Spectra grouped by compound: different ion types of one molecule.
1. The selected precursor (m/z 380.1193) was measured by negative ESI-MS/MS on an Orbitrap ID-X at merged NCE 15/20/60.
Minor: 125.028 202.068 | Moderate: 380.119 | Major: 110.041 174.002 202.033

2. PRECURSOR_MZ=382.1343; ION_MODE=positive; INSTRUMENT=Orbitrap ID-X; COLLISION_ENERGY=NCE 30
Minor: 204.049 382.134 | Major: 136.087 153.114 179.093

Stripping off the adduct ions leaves 381.1266 from 380.1193 as [M-H]-; 381.1270 from 382.1343 as [M+H]+.
Q: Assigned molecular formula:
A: C16H20FN5O3S
Q: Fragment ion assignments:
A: from the [M-H]- precursor, 174.002 C9H4NOS-; 110.041 C6H5FN-
Q: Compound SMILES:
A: CCS(=O)(=O)c1cc(F)ccc1NC(=O)NC1CCCn2nc(C)nc21
